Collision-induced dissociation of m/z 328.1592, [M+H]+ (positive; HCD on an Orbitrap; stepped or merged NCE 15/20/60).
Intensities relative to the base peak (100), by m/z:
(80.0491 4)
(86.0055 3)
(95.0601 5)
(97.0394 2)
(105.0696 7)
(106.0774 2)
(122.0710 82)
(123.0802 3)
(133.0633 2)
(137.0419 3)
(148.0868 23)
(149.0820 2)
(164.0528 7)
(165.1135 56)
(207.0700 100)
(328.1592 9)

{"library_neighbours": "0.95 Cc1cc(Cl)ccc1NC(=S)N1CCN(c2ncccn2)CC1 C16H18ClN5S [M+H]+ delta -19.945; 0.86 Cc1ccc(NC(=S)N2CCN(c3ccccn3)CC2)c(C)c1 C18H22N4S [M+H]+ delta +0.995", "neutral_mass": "327.1518", "formula": "C17H21N5S", "rdbe": "10", "smiles": "Cc1cc(C)cc(NC(=S)N2CCN(c3ncccn3)CC2)c1"}
